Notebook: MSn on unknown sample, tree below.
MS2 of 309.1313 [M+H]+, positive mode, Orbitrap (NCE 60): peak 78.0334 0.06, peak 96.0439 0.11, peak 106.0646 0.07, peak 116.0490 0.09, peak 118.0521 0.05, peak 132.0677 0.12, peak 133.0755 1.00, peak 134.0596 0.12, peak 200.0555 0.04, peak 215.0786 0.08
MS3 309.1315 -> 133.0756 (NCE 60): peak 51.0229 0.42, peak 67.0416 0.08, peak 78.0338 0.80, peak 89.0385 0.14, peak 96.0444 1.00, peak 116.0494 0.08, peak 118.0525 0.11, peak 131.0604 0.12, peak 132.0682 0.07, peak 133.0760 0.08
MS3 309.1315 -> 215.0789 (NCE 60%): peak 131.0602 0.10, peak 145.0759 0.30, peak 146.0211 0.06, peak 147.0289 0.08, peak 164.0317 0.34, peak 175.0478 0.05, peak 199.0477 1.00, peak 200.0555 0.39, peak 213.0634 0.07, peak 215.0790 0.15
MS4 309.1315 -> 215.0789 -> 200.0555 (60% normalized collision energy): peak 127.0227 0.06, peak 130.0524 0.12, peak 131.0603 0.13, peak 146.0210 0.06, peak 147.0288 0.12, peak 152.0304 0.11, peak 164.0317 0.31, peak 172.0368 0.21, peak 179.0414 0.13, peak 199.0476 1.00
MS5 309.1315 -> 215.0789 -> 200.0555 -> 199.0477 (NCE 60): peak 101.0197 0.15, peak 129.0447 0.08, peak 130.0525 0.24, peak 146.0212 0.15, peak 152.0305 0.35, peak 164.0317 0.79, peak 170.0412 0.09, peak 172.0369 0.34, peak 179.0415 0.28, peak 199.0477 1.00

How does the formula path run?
C15H16F3N4+ -(C7H7F3N2)-> C8H9N2+
C15H16F3N4+ -(C5H6N2)-> C10H10F3N2+ -(CH3)-> C9H7F3N2+ -(H)-> C9H6F3N2+
Formula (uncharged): C15H15F3N4
Can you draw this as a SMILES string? CN(c1ccc(C(F)(F)F)cn1)C1CN(c2ccccn2)C1
